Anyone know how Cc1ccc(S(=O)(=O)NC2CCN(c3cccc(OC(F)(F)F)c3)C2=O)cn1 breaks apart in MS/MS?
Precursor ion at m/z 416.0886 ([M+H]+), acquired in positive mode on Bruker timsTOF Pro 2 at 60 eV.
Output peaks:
tall, >30%: [92.0498 / 93.0572 / 190.0478]
medium, 5-30%: [112.0220 / 140.0169 / 177.0402 / 188.0336 / 214.0477]
Collision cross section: 185.9
